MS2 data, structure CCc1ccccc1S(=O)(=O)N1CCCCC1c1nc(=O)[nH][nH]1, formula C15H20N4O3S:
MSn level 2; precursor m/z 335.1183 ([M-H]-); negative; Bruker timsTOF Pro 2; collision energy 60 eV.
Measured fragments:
mz = [78.973, 105.070, 107.049, 124.077, 126.091, 184.046];
h = [18, 100, 8, 19, 17, 5];
